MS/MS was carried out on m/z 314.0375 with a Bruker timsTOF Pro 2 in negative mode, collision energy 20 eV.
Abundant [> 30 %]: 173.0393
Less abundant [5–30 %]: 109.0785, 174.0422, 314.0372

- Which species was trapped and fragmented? [M-H]-
- Which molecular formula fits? C12H14ClN3O3S
- What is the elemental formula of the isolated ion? C12H13ClN3O3S-
- Note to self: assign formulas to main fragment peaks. 173.0393 C6H9N2O2S-; 109.0785 C6H9N2-
- Write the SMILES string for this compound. CC(C)n1cnc(S(=O)(=O)Nc2c(O)cccc2Cl)c1
